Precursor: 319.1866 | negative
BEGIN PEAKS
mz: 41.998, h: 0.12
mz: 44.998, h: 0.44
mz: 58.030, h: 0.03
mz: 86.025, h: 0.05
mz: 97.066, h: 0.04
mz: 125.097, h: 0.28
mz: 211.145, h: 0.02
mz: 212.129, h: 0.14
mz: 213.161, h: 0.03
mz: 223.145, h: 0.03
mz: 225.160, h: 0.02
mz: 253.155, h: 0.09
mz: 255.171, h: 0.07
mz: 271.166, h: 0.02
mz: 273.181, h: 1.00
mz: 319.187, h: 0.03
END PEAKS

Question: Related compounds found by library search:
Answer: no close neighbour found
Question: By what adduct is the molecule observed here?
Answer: [M+HCOO]-
Question: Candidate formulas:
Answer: C14H27FN2S (+1.8 ppm), C13H26N2O4 (-3.1 ppm)
Question: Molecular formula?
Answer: C13H26N2O4
Question: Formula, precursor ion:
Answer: C14H27N2O6-
Question: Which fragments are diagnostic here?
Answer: 41.998 = cyanate
Question: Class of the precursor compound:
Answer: Organonitrogen compounds / Amines
Question: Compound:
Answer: Adelmidrol
Question: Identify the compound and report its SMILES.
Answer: C(CCCCC(=O)NCCO)CCC(=O)NCCO
Question: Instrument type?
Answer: Orbitrap ID-X, MSn scans merged into one pseudo-MS2
Question: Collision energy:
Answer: merged NCE 15/20/40/60
